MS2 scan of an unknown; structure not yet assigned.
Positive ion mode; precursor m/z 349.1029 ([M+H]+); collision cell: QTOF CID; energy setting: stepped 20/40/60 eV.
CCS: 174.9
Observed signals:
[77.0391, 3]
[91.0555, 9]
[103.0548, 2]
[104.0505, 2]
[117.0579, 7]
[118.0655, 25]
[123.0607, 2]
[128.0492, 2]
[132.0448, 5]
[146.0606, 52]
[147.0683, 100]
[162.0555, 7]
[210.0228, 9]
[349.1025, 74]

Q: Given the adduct [M+H]+, what is the neutral mass? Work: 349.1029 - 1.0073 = 348.0956 Da.
Of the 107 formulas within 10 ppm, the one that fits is C17H17FN2O3S (+3.5 ppm, RDBE 10).
Can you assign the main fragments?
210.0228 C9H8NO3S+, loss of C8H10FN
147.0683 C9H9NO+, loss of C8H9FNO2S
146.0606 C9H8NO+, loss of C8H10FNO2S
132.0448 C8H6NO+, loss of C9H12FNO2S
118.0655 C8H8N+, loss of C9H10FNO3S
The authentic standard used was N-[2-(4-fluorophenyl)ethyl]-1-methyl-2-oxo-2,3-dihydro-1H-indole-5-sulfonamide, C17H17FN2O3S, SMILES CN1C(=O)Cc2cc(S(=O)(=O)NCCc3ccc(F)cc3)ccc21.
